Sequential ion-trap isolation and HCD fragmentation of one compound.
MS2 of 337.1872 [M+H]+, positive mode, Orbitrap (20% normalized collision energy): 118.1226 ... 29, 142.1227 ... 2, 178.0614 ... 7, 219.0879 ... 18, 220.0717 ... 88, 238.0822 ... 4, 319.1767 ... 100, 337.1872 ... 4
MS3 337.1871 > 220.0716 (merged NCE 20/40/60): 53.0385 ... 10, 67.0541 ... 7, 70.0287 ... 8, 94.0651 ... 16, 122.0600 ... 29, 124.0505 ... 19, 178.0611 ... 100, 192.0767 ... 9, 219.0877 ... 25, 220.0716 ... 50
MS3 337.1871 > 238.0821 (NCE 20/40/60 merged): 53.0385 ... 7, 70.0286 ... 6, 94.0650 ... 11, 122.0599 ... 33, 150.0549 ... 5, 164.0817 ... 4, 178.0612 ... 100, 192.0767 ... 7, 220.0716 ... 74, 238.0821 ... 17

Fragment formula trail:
C16H25N4O4+ -(C6H15NO)-> C10H10N3O3+
State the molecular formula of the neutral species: C16H24N4O4. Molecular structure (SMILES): CCC(C)C(CO)NC(=O)CCc1c(C)[nH]c2cc(=O)[nH]n2c1=O.
